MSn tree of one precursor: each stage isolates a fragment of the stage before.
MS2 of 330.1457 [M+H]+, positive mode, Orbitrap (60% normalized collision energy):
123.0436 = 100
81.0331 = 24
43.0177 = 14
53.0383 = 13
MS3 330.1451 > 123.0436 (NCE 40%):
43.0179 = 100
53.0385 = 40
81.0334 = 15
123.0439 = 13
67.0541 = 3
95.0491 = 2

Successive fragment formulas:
C17H20N3O4+ -(C10H13N3O2)-> C7H7O2+
- What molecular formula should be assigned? C17H19N3O4
- Putative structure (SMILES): Cc1cc(C(=O)N2CCN(C(=O)c3ncccc3O)CC2)c(C)o1
